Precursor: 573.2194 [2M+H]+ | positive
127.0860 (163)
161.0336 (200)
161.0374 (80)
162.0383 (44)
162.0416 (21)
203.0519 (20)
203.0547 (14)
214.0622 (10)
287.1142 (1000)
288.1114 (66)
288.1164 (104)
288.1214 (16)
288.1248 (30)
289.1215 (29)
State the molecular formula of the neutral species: C14H14N4O3. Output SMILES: O=c1[nH]c2cccc(-c3nc(C4CCCOC4)no3)c2[nH]1. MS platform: Bruker timsTOF Pro 2. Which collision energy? 40 eV. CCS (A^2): 218.6.
